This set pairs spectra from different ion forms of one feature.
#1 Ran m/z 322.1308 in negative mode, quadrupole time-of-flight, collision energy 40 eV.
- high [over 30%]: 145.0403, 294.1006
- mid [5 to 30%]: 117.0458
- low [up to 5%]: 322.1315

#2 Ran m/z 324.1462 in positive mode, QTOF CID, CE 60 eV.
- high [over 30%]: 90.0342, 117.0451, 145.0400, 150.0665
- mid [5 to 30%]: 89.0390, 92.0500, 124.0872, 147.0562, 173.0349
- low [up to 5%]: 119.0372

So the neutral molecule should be 323.1381 from 322.1308 as [M-H]-; 323.1389 from 324.1462 as [M+H]+.
formula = C17H17N5O2
fragments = from the [M+H]+ precursor, 150.0665 C7H8N3O+; 145.0400 C8H5N2O+; 124.0872 C6H10N3+; 117.0451 C7H5N2+; 90.0342 C6H4N+
smiles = Cn1nc(C2CCC2)cc1NC(=O)c1n[nH]c2ccccc2c1=O
